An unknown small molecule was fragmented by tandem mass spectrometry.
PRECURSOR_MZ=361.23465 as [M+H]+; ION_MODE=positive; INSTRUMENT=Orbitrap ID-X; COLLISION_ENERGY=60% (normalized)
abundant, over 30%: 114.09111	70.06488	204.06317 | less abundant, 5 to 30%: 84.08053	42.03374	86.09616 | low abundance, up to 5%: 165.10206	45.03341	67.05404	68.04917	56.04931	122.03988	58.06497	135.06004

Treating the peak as [M+H]+ leaves a neutral of 361.23465 - 1.0073 = 360.2274 Da.
14 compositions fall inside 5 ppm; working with C18H28N6O2 (0.0 ppm; RDBE 8).
Which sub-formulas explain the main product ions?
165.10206 C9H13N2O+, loss of C9H16N4O
114.09111 C6H12NO+, loss of C12H17N5O
86.09616 C5H12N+, loss of C13H17N5O2
84.08053 C5H10N+, loss of C13H19N5O2
70.06488 C4H8N+, loss of C14H21N5O2
42.03374 C2H4N+, loss of C16H25N5O2
Fragmentation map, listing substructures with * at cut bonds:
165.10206 *C(=O)c1cn(C)nc1C(C)(C)C
114.09111 *CCN1CCOCC1
Compound: 3-tert-butyl-1-methyl-N-{1-[2-(morpholin-4-yl)ethyl]-1H-pyrazol-4-yl}-1H-pyrazole-4-carboxamide. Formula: C18H28N6O2. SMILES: Cn1cc(C(=O)Nc2cnn(CCN3CCOCC3)c2)c(C(C)(C)C)n1.
